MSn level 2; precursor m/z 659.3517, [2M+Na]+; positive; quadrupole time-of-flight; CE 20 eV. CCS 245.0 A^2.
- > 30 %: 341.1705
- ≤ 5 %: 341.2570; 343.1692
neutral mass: 318.1804
formula: C15H22N6O2
